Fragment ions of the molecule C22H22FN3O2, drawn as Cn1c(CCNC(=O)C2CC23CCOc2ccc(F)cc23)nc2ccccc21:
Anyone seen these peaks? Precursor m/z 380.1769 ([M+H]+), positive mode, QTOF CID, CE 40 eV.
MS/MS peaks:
147.092, 10
149.041, 3
149.076, 2
159.092, 100
176.119, 11
177.072, 7
205.066, 7
Ion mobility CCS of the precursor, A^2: 194.8
